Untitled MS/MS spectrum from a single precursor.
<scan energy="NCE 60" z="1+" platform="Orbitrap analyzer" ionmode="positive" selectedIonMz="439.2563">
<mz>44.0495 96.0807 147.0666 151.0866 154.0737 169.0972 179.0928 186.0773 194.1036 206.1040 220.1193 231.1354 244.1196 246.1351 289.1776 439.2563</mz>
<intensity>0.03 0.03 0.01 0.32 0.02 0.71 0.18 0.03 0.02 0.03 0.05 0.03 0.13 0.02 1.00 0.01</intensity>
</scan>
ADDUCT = [M+H]+
NEUTRAL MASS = 438.2492
PRECURSOR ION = C22H31N8O2+
FRAGMENTS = 289.1776 C14H21N6O+, 244.1196 C12H14N5O+, 220.1193 C10H14N5O+, 179.0928 C8H11N4O+, 151.0866 C8H11N2O+
FORMULA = C22H30N8O2
RDBE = 12
GROUPS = amide; methoxy; pyrrolidine; imidazole; pyrazole; pyrimidine
SMILES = COCCn1cnc2c(N3CC4CN(C(=O)c5cc(C(C)(C)C)[nH]n5)CC4C3)ncnc21
